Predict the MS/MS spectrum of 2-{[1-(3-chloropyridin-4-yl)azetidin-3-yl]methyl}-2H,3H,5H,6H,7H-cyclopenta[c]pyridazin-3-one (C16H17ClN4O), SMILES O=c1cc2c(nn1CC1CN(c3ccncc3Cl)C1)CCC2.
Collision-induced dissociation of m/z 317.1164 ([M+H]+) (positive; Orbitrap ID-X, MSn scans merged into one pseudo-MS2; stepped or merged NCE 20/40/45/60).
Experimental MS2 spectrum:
big peaks (> 30 %): [136.0754 141.0213 317.1155]
mid-size peaks (5–30 %): [51.0229 78.0337 105.0446 113.0025 114.0104 160.0755 189.1021]
small peaks (≤ 5 %): [79.0415 79.0540 108.0805 111.9948]
